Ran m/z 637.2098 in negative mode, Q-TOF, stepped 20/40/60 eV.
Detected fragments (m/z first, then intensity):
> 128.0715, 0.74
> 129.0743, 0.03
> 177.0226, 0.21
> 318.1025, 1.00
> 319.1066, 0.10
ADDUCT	[2M-H]-
FORMULA	C16H18ClN3O2
FRAGMENTS	177.0226 C9H6ClN2-, 128.0715 C6H10NO2-
SMILES	CC1(C(=O)O)CCN(Cc2c[nH]nc2-c2cccc(Cl)c2)C1
